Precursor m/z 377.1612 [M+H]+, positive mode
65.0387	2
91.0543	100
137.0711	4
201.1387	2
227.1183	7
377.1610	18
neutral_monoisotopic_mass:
376.1535
Best-fit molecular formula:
C21H20N4O3
Annotate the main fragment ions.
227.1183 C14H15N2O+, 137.0711 C7H9N2O+, 91.0543 C7H7+
Neutral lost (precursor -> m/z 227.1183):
C7H6N2O2
Which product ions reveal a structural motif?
91.0543 = benzyl/tropylium
Structural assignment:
CC(C)c1c(C(=O)Nc2ccc3oc(=O)[nH]c3c2)cnn1Cc1ccccc1
MS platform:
Bruker timsTOF Pro 2
CE:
stepped 20/40/60 eV
CCS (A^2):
199.5
